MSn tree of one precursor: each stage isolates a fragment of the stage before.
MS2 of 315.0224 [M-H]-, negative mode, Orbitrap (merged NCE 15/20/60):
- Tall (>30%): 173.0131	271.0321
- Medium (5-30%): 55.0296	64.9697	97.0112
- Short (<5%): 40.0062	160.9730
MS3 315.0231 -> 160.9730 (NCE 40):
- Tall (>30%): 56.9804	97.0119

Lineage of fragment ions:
C10H11N4O4S2- -(C5H6N4O2)-> C5H5O2S2-
{"formula": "C10H12N4O4S2", "smiles": "Cc1csc(C(=O)O)c1S(=O)(=O)NCc1nncn1C"}
